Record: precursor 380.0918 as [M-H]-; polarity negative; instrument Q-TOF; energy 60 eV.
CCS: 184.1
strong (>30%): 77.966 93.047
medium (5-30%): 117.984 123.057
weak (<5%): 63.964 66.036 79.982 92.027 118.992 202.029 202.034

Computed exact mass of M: 381.0995
Which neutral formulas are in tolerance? C19H24ClNOS2 (+0.8 ppm), C16H19N3O6S (-1.0 ppm), C28H12FN (+9.7 ppm); 142 CHNOPSFCl formulas within 10 ppm
Based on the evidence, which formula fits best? C16H19N3O6S
Known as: 3-(3-methoxyphenyl)-3-{5H,6H,7H-pyrazolo[3,2-b][1,3]oxazine-3-sulfonamido}propanoic acid
Compound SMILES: COc1cccc(C(CC(=O)O)NS(=O)(=O)c2cnn3c2OCCC3)c1
